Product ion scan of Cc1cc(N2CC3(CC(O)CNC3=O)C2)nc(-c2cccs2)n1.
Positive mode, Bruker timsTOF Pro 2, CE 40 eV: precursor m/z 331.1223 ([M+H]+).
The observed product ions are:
# TALL (over 30%)
204.0597 [C10H10N3S+]
# MEDIUM (5 to 30%)
175.0329 [C9H7N2S+], 206.0553, 331.1228 [C16H19N4O2S+]
# SHORT (up to 5%)
192.0596 [C9H10N3S+], 206.0737 [C10H12N3S+], 290.0960 [C14H16N3O2S+]
